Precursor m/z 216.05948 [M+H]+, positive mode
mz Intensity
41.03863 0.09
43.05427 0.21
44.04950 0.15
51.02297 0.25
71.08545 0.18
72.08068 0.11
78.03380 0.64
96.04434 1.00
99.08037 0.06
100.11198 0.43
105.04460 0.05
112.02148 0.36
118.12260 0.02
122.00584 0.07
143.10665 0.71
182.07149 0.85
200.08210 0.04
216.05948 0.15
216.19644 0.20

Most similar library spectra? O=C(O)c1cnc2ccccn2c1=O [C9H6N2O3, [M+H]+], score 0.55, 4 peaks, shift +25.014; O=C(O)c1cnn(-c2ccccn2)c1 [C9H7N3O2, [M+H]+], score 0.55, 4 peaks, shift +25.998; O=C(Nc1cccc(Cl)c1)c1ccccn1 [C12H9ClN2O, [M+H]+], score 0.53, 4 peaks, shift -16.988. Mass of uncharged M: 215.0517. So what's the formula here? C11H9N3S. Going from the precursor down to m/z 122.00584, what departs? C5H6N2. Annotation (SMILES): S=C(Nc1ccccn1)c1ccccn1. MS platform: Orbitrap ID-X, MSn scans merged into one pseudo-MS2. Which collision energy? merged NCE 20/30/40/60.
